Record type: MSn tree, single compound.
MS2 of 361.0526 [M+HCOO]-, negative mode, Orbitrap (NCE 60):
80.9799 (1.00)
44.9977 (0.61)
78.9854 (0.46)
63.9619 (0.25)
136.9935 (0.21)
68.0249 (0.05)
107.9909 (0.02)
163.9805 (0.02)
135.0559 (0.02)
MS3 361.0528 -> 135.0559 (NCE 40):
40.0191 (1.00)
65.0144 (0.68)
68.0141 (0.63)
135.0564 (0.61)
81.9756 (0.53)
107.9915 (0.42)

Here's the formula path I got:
C13H17N2O6S2- -(C6H10O5S2)-> C7H7N2O-
Question: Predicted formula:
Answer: C12H16N2O4S2
Question: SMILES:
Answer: CS(=O)(=O)c1cc(C(=O)NCC(=O)N2CCCC2)cs1
